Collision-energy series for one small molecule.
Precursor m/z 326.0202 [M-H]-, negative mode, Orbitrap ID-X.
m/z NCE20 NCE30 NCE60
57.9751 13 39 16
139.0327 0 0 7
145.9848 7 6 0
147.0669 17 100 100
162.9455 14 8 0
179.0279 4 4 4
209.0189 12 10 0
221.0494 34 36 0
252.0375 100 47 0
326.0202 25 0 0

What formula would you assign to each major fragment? 252.0375 C9H10N5S2-, 57.9751 CNS-
What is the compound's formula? C11H13N5OS3
Candidate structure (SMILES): CSc1nnc(NC(=O)CSc2nc(C)cc(C)n2)s1
